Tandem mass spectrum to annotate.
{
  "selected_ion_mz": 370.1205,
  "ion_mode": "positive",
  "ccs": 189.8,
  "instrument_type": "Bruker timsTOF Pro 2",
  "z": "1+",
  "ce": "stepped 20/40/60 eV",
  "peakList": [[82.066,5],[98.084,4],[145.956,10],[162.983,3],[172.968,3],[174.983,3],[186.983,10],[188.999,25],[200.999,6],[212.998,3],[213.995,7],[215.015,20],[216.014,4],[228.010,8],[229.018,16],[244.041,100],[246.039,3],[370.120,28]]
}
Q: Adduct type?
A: [M+H]+
Q: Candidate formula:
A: C16H21Cl2N5O
Q: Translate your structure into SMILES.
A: CC(C)(C)c1nc(CN2CCN(c3ncc(Cl)cc3Cl)CC2)no1
